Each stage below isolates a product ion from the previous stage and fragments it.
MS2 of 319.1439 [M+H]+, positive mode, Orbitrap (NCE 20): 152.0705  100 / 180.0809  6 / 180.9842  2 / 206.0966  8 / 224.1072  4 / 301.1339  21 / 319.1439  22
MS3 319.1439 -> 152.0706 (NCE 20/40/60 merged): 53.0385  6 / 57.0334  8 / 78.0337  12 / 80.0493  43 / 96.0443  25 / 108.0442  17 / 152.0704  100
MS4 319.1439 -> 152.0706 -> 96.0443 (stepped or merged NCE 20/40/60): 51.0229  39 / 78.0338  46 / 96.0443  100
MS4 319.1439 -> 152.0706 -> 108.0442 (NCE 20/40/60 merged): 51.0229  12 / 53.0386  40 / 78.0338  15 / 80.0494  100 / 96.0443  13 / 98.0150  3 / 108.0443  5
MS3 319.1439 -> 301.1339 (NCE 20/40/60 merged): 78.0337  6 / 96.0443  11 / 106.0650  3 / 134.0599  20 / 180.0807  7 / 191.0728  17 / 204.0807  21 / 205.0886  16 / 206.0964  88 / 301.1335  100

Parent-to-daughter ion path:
C20H19N2O2+ -(C12H9N)-> C8H10NO2+ -(C3H4O)-> C5H6NO+
C20H19N2O2+ -(C12H9N)-> C8H10NO2+ -(C2H4O)-> C6H6NO+
C20H19N2O2+ -(H2O)-> C20H17N2O+
Which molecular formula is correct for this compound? C20H18N2O2. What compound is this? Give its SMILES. OC(COc1ccccn1)Cn1c2ccccc2c2ccccc21.
